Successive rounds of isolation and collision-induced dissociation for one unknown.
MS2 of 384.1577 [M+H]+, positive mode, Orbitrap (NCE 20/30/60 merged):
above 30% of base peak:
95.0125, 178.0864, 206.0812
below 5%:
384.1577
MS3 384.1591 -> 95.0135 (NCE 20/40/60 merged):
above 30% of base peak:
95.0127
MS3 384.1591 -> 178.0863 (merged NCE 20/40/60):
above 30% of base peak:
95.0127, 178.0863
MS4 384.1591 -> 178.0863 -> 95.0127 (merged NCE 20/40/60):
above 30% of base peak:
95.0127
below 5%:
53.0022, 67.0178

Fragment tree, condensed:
C17H26N3O5S+ -(C12H23N3O3S)-> C5H3O2+
C17H26N3O5S+ -(C7H14N2O3S)-> C10H12NO2+ -(C5H9N)-> C5H3O2+
Q: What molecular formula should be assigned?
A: C17H25N3O5S
Q: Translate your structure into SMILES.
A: O=C(NCCN1CCS(=O)(=O)CC1)C1CCCCN1C(=O)c1ccco1
